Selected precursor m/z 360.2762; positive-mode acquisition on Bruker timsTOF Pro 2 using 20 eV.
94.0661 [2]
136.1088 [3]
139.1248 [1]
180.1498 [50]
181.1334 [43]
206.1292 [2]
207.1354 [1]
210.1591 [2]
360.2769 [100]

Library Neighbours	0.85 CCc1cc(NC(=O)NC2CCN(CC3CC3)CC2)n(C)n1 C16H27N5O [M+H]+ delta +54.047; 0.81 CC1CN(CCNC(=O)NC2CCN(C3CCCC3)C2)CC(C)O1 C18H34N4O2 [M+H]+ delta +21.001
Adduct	[M+H]+
Formula	C20H33N5O
Fragments	181.1334 C10H17N2O+; 180.1498 C10H18N3+
Smiles	C1(NC(=O)N2CCc3c(nc(C(C)C)n3C)C2)CCN(CC(=C)C)CC1
